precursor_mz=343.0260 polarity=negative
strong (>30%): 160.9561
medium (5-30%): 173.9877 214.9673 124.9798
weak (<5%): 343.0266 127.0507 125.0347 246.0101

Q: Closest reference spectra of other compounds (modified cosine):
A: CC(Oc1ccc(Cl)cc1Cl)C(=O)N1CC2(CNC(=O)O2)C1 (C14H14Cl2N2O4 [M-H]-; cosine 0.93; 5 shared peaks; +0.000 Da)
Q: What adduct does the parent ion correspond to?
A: [M-H]-
Q: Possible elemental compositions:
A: C14H14Cl2N2O4 (+0.6 ppm), C17H13Cl2F3 (-4.0 ppm), C10H7ClF2N8O2 (-4.6 ppm), C11H10F5N2O3P (-4.8 ppm); 133 CHNOPSFCl formulas within 10 ppm
Q: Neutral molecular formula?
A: C14H14Cl2N2O4
Q: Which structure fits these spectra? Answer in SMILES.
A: CC(Oc1ccc(Cl)c(Cl)c1)C(=O)N1CC2(CNC(=O)O2)C1
Q: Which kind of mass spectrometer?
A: Bruker timsTOF Pro 2
Q: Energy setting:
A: stepped 20/40/60 eV
Q: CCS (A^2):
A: 175.6
